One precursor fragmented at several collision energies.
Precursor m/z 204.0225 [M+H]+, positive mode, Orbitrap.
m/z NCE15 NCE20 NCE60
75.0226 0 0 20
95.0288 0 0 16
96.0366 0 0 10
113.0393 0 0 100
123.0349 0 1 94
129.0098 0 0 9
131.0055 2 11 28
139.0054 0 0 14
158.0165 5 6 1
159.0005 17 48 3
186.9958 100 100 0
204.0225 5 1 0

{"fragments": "186.9958 C8H5ClFO2+; 159.0005 C7H5ClFO+; 131.0055 C6H5ClF+; 96.0366 C6H5F+; 95.0288 C6H4F+; 75.0226 C6H3+", "formula": "C8H7ClFNO2", "smiles": "NC(C(=O)O)c1ccc(Cl)c(F)c1", "name": "4-Chloro-3-fluoro-DL-phenylglycine"}
